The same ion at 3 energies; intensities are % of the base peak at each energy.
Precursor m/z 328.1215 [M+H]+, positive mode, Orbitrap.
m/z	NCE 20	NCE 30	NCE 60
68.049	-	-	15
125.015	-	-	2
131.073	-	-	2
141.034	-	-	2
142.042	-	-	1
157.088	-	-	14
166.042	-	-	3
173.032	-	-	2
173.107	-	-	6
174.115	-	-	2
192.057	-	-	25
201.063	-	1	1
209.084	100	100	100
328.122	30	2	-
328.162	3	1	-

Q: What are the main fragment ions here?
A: 209.084 C11H14ClN2+, 192.057 C11H11ClN+, 157.088 C11H11N+, 68.049 C4H6N+
Q: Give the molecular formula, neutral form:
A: C18H18ClN3O
Q: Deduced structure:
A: Cc1ccc(N(C(=O)Nc2ccccc2)C2=NCCC2)cc1Cl
